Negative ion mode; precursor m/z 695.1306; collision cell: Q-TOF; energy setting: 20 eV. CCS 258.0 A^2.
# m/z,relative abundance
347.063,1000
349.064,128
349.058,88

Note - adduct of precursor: [2M-H]-
Suggest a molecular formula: C17H17ClN2O2S
